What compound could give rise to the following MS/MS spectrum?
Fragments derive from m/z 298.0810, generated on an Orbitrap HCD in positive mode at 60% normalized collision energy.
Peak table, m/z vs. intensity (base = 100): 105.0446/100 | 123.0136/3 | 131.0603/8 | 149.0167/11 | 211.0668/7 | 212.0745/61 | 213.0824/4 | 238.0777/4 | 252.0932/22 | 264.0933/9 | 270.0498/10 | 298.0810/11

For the [M+H]+ case the neutral comes to 298.0810 - 1.0073 = 297.0737 Da.
My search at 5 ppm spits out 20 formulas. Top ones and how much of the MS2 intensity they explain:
C10H11F4N3O3 +0.2 ppm, 51%
C16H12FN3S +0.4 ppm, 100%
C13H13F2N3OS -3.4 ppm, 79%
C13H10F3N3O2 +4.1 ppm, 73%
Preferred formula C16H12FN3S -- +0.4 ppm, RDBE 12, strongest fragment support.
MS2 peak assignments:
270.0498 C14H9FN3S+, loss of ethylene (C2H4)
264.0933 C16H11FN3+, loss of hydrogen sulfide (H2S)
252.0932 C15H11FN3+, loss of CH2S
238.0777 C14H9FN3+, loss of C2H4S
Interpreted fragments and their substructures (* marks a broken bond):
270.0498 *Sc1nc(-c2ccc(F)cc2)c(-c2ccncc2)n1*
264.0933 *CCn1c(*)nc(-c2ccc(F)cc2)c1-c1ccncc1
252.0932 *Cn1c(*)nc(-c2ccc(F)cc2)c1-c1ccncc1
238.0777 *c1nc(-c2ccc(F)cc2)c(-c2ccncc2)n1*
Chemical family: Azoles / Imidazoles
The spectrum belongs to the C16H12FN3S compound Fc1ccc(-c2nc3n(c2-c2ccncc2)CCS3)cc1.
